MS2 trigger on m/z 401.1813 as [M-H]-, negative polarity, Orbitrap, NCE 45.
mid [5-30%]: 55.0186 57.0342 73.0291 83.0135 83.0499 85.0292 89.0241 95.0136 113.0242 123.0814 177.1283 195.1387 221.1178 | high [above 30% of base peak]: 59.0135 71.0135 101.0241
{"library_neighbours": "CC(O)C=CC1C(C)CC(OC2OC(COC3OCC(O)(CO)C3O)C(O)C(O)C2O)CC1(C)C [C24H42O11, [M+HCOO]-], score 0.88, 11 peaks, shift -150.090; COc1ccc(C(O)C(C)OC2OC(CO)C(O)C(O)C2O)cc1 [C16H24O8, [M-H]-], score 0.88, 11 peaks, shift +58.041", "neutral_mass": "402.1890", "candidate_formulas": "C19H30O9 (-1.0 ppm), C25H32Cl2 (+1.2 ppm), C15H30Cl2F2N6 (+2.2 ppm), C12H26F3N8O2P (+4.3 ppm), C16H22F4N8 (-4.4 ppm); 50 CHNOPSFCl formulas within 5 ppm", "formula": "C19H30O9", "diagnostic_ions": "113.0242 = hexuronic-acid or hexose ring fragment; 59.0135 = acetate or sugar cross-ring ion", "class": "Fatty acyl glycosides", "np_class": "Terpenoids; Apocarotenoids", "smiles": "CC(CCC1C(C(=O)O)=CC(=O)CC1(C)C)OC1OC(CO)C(O)C(O)C1O"}
